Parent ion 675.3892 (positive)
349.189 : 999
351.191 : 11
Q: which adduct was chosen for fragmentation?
[2M+Na]+
So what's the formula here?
C20H26N2O2
What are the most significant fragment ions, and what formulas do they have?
349.189 C20H26N2NaO2+
Compute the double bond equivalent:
9
Instrument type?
Bruker timsTOF Pro 2
Collision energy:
20/40/60 eV combined
Collision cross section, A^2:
255.5
